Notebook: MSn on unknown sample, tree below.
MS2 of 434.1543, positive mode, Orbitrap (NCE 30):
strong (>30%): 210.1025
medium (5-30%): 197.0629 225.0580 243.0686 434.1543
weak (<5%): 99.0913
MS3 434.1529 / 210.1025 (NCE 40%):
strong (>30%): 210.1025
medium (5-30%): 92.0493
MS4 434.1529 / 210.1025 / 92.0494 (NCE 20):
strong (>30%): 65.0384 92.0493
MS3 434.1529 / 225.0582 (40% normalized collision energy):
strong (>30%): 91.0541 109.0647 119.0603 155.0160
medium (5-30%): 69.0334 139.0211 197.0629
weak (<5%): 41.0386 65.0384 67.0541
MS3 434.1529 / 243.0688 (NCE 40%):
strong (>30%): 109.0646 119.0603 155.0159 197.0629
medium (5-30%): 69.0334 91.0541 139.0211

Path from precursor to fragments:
C24H24N3O3S+, minus C11H12O3S gives C13H12N3+, minus C7H6N2 gives C6H6N+
C24H24N3O3S+, minus C13H11N3 gives C11H13O3S+
Adduct	[M+H]+
Formula	C24H23N3O3S
Smiles	Cc1ccc(S(=O)(=O)CCCC(=O)Nc2ccccc2-c2nc3ccccc3[nH]2)cc1
